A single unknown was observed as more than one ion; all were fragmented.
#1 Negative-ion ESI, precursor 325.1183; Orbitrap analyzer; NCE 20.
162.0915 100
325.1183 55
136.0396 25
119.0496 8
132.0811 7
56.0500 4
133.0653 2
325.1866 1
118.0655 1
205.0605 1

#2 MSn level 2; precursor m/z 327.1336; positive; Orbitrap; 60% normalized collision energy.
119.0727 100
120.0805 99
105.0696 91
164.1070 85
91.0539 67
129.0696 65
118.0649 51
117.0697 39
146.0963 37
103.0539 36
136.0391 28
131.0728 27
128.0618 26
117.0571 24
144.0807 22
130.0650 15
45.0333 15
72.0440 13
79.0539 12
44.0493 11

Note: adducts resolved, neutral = 326.1256 from 325.1183 as [M-H]-; 326.1263 from 327.1336 as [M+H]+.
formula: C18H18N2O4
fragments: from the [M+H]+ precursor, 164.1070 C10H14NO+; 120.0805 C8H10N+; 119.0727 C8H9N+; 105.0696 C8H9+; 91.0539 C7H7+
smiles: O=C(Nc1ccc2c(c1)OCO2)N1CCOC(c2ccccc2)C1
